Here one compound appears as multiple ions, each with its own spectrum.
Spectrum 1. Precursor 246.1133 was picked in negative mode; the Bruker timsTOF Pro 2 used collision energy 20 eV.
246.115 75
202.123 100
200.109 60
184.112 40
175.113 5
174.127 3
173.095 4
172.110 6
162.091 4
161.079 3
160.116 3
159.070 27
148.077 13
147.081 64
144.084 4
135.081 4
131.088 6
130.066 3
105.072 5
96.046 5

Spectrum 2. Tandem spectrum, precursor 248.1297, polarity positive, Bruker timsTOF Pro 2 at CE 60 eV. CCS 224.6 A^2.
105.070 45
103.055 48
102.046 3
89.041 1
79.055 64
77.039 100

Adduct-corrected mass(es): 247.1206 from 246.1133 as [M-H]-; 247.1224 from 248.1297 as [M+H]+.
Question: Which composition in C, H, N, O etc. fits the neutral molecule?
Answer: C14H17NO3
Question: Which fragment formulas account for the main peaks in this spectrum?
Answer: from the [M-H]- precursor, 202.123 C13H16NO-; 200.109 C13H14NO-; 184.112 C13H14N-; 159.070 C10H9NO-; 147.081 C10H11O-
Question: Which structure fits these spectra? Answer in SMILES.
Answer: C=CCN(CC(=O)O)C(=O)c1cc(C)cc(C)c1
